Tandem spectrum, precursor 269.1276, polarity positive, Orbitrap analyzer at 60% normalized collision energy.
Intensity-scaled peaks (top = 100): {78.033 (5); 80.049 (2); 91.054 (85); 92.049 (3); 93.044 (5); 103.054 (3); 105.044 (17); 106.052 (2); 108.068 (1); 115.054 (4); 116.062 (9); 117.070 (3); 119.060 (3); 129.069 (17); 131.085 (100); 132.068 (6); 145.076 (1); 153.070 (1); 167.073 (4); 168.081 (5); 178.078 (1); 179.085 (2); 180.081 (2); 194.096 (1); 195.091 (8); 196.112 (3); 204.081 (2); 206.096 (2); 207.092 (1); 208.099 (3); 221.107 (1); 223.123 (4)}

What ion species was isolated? [M+H]+
Based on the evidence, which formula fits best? C16H16N2O2
Deduced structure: O=C(O)c1cccc(N2CCC(c3ccccc3)C2)n1
